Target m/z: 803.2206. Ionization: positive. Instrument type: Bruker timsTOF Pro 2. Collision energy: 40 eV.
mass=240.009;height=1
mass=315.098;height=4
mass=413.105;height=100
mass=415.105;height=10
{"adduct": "[2M+Na]+", "formula": "C21H18N4O2S", "precursor_ion": "C42H36N8NaO4S2+", "rdbe": "15", "smiles": "Cc1cn(-c2ccccc2)nc1NC(=O)c1ccccc1OCc1cscn1"}
